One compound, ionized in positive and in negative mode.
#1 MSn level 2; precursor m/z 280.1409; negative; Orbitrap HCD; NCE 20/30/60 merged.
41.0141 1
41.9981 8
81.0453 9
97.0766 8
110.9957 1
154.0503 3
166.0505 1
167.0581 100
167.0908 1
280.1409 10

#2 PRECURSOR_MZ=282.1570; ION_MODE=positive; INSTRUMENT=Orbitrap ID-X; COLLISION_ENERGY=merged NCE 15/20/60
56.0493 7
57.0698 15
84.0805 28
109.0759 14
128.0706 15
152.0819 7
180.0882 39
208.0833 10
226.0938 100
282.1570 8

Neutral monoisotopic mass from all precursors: 281.1482 from 280.1409 as [M-H]-; 281.1497 from 282.1570 as [M+H]+.
- Neutral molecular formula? C12H19N5O3
- Fragmentation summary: from the [M-H]- precursor, 41.9981 CNO-
- What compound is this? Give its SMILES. CC(C)(C)n1nnc(C(=O)N2CCCCC2C(=O)O)n1
